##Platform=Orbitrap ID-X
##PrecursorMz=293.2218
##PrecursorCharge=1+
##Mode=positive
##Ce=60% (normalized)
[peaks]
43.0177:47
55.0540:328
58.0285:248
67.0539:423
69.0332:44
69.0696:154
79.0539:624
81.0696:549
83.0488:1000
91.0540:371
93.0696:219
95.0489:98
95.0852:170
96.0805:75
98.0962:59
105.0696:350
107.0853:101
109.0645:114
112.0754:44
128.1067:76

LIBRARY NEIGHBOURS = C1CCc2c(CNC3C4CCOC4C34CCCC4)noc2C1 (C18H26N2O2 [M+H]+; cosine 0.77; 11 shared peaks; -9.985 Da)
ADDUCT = [M+H]+
FORMULA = C17H28N2O2
SMILES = CNC(=O)C1CCCC1NC1C2CCOC2C12CCCC2
